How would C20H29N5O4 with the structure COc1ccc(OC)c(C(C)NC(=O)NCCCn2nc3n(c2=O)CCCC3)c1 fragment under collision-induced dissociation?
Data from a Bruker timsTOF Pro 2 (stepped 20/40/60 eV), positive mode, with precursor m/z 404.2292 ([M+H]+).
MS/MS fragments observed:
240.147 0.16
223.120 0.74
180.114 0.27
165.092 1.00
152.083 0.25
150.068 0.47
135.045 0.09
105.071 0.09
CCS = 200.8
